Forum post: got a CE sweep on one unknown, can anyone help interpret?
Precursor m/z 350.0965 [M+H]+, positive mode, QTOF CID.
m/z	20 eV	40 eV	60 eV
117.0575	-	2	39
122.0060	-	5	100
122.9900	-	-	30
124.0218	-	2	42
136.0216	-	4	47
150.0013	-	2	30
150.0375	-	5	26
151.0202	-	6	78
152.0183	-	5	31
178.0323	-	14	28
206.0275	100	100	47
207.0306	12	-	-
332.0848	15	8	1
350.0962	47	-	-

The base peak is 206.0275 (C10H8NO2S+) when the collision energy is low and 122.0060 (C6H4NS+) when it is high.
- Fragmentation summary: 332.0848 C19H14N3OS+; 206.0275 C10H8NO2S+; 178.0323 C9H8NOS+; 152.0183 C7H6NOS+; 151.0202 C8H7OS+; 150.0375 C8H8NS+; 150.0013 C7H4NOS+; 136.0216 C7H6NS+
- Empirical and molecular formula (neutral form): C19H15N3O2S
- Proposed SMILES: O=C1CCSc2ccc(C(=O)Nc3cccc4cccnc34)cc2N1
